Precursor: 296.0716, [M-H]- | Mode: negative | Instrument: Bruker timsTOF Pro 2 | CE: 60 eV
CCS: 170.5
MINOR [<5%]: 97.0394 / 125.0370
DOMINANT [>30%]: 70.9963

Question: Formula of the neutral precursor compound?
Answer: C12H15N3O4S
Question: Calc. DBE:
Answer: 7
Question: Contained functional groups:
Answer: amide, imide, methoxy, thiazole
Question: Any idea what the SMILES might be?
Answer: O=C1CCC(NC(=O)c2sc(COC)nc2C)C(=O)N1
